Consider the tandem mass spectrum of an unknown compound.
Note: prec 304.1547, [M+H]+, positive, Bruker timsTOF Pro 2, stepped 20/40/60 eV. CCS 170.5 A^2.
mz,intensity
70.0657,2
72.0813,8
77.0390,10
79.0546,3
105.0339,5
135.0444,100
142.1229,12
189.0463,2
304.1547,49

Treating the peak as [M+H]+ leaves a neutral of 304.1547 - 1.0073 = 303.1474 Da.
Within 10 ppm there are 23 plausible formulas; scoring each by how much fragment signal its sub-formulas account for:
C10H21N7O2S -1.1 ppm, 99%
C17H21NO4 +1.2 ppm, 99%
C11H22N5O3P +4.6 ppm, 99%
C10H18FN7O3 +6.3 ppm, 99%
Fragment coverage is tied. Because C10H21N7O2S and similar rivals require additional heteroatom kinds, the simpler C17H21NO4 is chosen (+1.2 ppm; RDBE 8).
Fragment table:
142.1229 C8H16NO+, loss of C9H6O3
135.0444 C8H7O2+, loss of C9H15NO2; methylenedioxybenzyl or methoxybenzoyl
105.0339 C7H5O+, loss of C10H17NO3
79.0546 C6H7+, loss of C11H15NO4
77.0390 C6H5+, loss of C11H17NO4; phenyl
72.0813 C4H10N+, loss of C13H12O4
Note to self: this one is O=C(Cc1ccc2c(c1)OCO2)N(CC1CCOC1)C1CC1, C17H21NO4.
